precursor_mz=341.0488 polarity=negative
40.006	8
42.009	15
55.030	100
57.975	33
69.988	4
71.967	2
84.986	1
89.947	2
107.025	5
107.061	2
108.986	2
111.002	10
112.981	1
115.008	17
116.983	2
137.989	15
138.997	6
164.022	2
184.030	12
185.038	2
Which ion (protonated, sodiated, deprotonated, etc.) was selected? [M-H]-. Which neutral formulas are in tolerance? C13H12ClF5N2O (+0.7 ppm), C8H10ClF3N8O2 (-1.9 ppm), C11H14N6O3S2 (-2.4 ppm), C17H12FN2O3P (-2.6 ppm), C12H15N4O4PS (+2.7 ppm); 66 CHNOPSFCl formulas within 5 ppm. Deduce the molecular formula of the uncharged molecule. C11H14N6O3S2. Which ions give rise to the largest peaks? 138.997 C5H3N2OS-; 115.008 C2H3N4S-; 111.002 C4H3N2S-; 57.975 CNS-. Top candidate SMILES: C(=O)(CSc1nnnn1C)Nc1nc(C)c(C(=O)OCC)s1. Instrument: Orbitrap ID-X. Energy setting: NCE 60.
